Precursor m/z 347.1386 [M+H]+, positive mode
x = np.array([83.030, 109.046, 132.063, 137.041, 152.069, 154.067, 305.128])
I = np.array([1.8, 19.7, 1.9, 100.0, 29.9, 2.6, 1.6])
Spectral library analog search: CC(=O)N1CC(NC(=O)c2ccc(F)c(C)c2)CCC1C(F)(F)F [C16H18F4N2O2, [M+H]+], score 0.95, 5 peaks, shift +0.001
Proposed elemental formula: C16H18F4N2O2
Which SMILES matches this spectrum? CC(=O)N1CC(NC(=O)c2ccc(C)c(F)c2)CCC1C(F)(F)F
Instrument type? Bruker timsTOF Pro 2
CE: 40 eV
Collision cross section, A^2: 174.2
